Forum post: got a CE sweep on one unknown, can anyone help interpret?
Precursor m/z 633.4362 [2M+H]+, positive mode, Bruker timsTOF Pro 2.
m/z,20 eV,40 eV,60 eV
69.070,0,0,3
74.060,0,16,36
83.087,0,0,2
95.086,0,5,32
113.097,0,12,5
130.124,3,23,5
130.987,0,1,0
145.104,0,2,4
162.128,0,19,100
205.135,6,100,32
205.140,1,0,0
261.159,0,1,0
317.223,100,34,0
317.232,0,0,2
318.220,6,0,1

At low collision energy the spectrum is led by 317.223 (C19H29N2O2+); at high energy, 162.128 (C11H16N+) takes over.
{"formula": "C19H28N2O2", "smiles": "C(NC(=O)NC1CCOC(C)(C)C1)C1(c2ccccc2C)CC1"}
